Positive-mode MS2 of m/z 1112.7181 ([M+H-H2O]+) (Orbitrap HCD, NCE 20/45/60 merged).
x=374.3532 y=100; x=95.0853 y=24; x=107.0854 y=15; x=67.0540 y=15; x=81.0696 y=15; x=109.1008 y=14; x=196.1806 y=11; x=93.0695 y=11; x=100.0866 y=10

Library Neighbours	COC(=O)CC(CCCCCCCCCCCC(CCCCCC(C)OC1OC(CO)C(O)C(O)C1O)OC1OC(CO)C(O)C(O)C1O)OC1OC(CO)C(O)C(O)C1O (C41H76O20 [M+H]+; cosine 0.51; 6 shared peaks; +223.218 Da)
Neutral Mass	1129.7237
Formula	C58H103N3O18
Rdbe	9
Class	Phenylpropanoids and polyketides / Macrolides and analogues
Np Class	Polyketides / Macrolides / Macrolide lactones
Smiles	CN=C(N)NCCCCCC=C(C)CC(C)C1OC(=O)C(C)C(O)C=CC(C)C(O)CC(O)C(C)C(O)CCC(C)C(O)CC2(O)OC(CC(OC(=O)CC(=O)O)CC(O)CC(O)C(C)C(O)C(C)=CCCC1C)CC(O)C2O
Name	Guanidylfungin A
